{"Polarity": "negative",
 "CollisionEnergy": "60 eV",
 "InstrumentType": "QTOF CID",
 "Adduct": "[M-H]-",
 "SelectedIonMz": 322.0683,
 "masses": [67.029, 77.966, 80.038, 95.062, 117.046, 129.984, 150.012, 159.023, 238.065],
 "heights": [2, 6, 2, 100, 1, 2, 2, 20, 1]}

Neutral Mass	323.0751
Formula	C11H15F2N3O4S
Smiles	CCn1cc(S(=O)(=O)N2CCC(F)(F)C(C(=O)O)C2)cn1
